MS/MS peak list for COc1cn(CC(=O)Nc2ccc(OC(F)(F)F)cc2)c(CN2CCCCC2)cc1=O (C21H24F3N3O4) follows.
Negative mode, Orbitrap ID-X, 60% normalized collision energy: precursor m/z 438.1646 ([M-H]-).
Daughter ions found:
> [261.123, 41]
> [246.100, 497]
> [221.128, 311]
> [206.105, 1000]
> [205.097, 43]
> [191.118, 40]
> [177.042, 49]
> [176.032, 145]
> [163.027, 24]
> [162.019, 609]
> [138.055, 109]
> [137.048, 26]
> [136.040, 96]
> [124.040, 51]
> [123.032, 42]
> [122.024, 243]
> [109.016, 37]
> [106.029, 33]
> [96.045, 33]
> [84.990, 271]
